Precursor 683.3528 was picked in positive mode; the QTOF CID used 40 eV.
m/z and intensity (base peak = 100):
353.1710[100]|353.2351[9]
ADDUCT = [2M+Na]+
FORMULA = C16H22N6O2
